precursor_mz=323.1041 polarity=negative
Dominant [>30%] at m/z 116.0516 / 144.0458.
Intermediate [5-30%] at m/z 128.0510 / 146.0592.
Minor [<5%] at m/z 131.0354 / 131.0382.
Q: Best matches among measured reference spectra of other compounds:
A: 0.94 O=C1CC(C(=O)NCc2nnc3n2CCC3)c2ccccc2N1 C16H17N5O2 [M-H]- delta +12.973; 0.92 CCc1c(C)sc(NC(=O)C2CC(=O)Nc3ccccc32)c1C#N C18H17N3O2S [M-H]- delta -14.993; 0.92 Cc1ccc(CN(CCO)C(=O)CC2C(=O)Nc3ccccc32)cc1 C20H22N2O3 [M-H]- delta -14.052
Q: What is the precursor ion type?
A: [M-H]-
Q: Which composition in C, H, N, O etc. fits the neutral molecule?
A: C18H16N2O4
Q: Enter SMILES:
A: O=C1CC(C(=O)NCc2ccc(C(=O)O)cc2)c2ccccc2N1
Q: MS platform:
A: Bruker timsTOF Pro 2
Q: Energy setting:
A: 60 eV
Q: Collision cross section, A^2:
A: 169.1
